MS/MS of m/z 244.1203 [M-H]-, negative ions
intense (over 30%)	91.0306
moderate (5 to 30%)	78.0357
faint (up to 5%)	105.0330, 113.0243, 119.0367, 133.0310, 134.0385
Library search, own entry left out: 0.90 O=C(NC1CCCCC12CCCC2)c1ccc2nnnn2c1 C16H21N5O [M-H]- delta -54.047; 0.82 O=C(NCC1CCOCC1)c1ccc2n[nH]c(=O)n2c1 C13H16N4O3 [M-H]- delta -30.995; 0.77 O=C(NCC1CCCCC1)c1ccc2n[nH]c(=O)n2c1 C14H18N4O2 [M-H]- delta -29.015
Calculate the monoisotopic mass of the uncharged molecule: 245.1277
Which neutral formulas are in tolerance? C12H15N5O (-0.3 ppm), C12H23NS2 (+1.6 ppm), C9H16FN5O2 (-5.0 ppm), C11H19NO5 (+5.1 ppm), C6H17F2N5O3 (-9.7 ppm); 8 CHNOPSFCl formulas within 10 ppm
Molecular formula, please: C12H15N5O
Can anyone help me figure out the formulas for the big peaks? 78.0357 C5H4N-
Which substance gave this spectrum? N-cyclohexyl-[1,2,3,4]tetrazolo[1,5-a]pyridine-6-carboxamide
What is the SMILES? O=C(NC1CCCCC1)c1ccc2nnnn2c1
MS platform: Bruker timsTOF Pro 2
Collision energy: 40 eV
Collision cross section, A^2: 169.8
